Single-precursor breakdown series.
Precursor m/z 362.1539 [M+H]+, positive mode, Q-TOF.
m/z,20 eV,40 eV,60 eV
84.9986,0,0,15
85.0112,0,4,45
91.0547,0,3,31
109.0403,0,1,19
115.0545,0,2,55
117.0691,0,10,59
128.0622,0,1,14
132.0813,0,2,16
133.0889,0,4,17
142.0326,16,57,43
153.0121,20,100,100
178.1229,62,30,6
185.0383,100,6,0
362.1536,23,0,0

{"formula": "C18H23N3O3S", "smiles": "COCc1nc(CNC(=O)N2CCOC(C)(c3ccccc3)C2)cs1", "name": "N-{[2-(methoxymethyl)-1,3-thiazol-4-yl]methyl}-2-methyl-2-phenylmorpholine-4-carboxamide"}
